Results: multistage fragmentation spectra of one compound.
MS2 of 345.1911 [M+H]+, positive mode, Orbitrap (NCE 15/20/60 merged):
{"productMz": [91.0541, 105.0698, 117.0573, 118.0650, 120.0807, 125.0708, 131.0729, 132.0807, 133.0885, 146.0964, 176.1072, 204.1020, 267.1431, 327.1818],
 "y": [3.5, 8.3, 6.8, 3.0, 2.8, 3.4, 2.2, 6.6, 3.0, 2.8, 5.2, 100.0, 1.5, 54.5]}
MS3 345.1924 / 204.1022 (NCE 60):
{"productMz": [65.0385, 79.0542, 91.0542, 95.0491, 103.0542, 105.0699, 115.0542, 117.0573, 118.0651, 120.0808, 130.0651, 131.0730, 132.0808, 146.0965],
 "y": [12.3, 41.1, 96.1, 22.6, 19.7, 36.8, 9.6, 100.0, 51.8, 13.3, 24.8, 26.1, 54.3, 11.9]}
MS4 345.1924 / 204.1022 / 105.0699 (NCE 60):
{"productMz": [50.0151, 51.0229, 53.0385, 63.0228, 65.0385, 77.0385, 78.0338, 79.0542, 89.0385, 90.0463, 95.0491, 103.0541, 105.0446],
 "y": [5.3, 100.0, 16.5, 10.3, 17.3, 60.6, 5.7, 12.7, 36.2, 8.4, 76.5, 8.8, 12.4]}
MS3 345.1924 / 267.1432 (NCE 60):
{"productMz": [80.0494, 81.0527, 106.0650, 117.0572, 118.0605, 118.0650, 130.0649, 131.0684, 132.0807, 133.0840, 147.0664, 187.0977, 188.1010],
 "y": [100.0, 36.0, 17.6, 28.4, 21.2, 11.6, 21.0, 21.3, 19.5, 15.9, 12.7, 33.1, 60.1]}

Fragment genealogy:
C18H25N4O3+, minus C6H11N3O gives C12H14NO2+
Proposed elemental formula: C18H24N4O3. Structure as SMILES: Cc1cc(C(=O)NCC(O)c2ccnn2C)ccc1N1CCOCC1.
